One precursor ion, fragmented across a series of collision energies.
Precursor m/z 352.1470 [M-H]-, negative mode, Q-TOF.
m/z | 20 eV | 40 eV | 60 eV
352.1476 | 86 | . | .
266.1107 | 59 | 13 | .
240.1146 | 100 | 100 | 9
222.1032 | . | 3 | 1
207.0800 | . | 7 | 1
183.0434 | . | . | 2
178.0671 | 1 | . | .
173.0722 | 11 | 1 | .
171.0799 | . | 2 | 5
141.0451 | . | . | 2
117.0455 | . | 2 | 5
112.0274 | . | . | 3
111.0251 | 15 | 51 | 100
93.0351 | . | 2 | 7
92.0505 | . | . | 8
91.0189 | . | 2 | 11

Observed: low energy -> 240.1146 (C14H14N3O-) base peak; high energy -> 111.0251 (C6H4FO-) base peak.
Annotate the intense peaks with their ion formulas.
240.1146 C14H14N3O-, 111.0251 C6H4FO-, 91.0189 C6H3O-
Which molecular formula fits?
C20H20FN3O2
Structure, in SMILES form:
Cc1cnn(-c2ccccc2)c1NC(=O)C(C)(C)Oc1ccc(F)cc1
Name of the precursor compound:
2-(4-fluorophenoxy)-2-methyl-N-(4-methyl-1-phenyl-1H-pyrazol-5-yl)propanamide
